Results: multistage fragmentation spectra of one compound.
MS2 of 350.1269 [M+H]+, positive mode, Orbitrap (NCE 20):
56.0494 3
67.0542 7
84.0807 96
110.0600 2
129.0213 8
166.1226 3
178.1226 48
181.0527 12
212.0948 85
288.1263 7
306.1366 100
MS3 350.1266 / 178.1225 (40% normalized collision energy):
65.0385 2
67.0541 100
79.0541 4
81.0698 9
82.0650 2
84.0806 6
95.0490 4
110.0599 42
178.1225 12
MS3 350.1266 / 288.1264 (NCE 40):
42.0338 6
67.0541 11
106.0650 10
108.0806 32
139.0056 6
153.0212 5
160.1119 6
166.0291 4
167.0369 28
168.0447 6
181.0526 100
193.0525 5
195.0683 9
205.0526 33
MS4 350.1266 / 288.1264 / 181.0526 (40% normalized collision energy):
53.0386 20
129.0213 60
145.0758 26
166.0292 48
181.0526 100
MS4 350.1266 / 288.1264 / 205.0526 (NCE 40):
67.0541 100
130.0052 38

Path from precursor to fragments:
C17H21ClN3O3+, minus C6H5ClN2O2 gives C11H16NO+
C17H21ClN3O3+, minus CH2O3 gives C16H19ClN3+, minus C7H9N gives C9H10ClN2+
Q: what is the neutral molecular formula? C17H20ClN3O3. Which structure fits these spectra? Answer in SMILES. O=C(O)C1(C(=O)N2CCC(Nc3ncccc3Cl)CC2)CC=CC1.
